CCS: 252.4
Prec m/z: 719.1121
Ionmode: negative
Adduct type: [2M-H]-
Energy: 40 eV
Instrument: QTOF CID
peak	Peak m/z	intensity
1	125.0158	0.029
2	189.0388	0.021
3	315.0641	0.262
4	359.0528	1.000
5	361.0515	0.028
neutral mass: 360.0601
formula: C14H12ClF3N4O2
rdbe: 9
smiles: O=C(O)c1ccc(Cl)c(CN2CCn3c(nnc3C(F)(F)F)C2)c1
